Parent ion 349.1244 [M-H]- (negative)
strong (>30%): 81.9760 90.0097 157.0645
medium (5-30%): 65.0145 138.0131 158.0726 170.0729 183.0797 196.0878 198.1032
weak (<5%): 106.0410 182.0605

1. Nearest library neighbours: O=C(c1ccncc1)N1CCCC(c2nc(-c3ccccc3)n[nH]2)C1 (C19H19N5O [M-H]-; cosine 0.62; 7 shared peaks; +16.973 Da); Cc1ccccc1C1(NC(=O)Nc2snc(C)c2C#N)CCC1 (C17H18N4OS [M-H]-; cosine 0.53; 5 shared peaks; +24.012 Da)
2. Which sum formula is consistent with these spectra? C18H18N6S
3. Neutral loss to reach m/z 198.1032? C6H5N3S
4. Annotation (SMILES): Cc1nsc(N2CCCC(c3n[nH]c(-c4ccccc4)n3)C2)c1C#N
5. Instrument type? Bruker timsTOF Pro 2
6. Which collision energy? 60 eV
7. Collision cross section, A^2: 191.1
